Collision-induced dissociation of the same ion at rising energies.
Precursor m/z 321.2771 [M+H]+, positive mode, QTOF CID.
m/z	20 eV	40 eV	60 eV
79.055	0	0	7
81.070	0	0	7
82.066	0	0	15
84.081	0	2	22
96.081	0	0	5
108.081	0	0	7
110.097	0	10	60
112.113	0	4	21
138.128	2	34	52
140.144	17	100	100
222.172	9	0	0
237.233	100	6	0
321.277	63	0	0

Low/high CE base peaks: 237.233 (C15H29N2+) / 140.144 (C9H18N+).
Q: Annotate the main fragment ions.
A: 237.233 C15H29N2+; 140.144 C9H18N+; 138.128 C9H16N+; 112.113 C7H14N+; 110.097 C7H12N+; 84.081 C5H10N+; 82.066 C5H8N+
Q: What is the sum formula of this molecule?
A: C17H32N6
Q: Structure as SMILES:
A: CC1CCCCN1CCC1CCN(C(C)c2nnnn2C)CC1
